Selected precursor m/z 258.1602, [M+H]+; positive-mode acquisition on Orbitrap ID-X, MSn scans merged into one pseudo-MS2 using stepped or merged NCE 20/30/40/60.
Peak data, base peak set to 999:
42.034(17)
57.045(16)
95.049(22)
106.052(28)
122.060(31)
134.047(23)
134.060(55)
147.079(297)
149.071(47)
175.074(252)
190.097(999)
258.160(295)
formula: C15H19N3O
smiles: COc1ccc(-c2nc(C)nn2C2CCCC2)cc1
